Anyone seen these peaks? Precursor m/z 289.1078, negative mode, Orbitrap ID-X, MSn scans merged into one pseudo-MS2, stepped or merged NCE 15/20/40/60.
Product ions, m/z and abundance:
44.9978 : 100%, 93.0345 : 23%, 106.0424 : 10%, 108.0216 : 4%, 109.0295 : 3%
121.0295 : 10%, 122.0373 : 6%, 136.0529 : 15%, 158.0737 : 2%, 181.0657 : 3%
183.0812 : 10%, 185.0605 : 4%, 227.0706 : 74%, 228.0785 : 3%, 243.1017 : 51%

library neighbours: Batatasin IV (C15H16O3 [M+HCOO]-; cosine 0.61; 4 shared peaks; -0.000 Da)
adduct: [M+HCOO]-
neutral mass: 244.1099
formula: C15H16O3
fragments: 243.1017 C15H15O3-; 227.0706 C14H11O3-; 93.0345 C6H5O-
neutral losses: CH2O2 (formic acid from the adduct) to 243.1017
class: Phenylpropanoids and polyketides > Stilbenes
np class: Shikimates and Phenylpropanoids; Stilbenoids; Monomeric stilbenes
name: batatasin III
smiles: COc1cc(O)cc(CCc2cccc(O)c2)c1
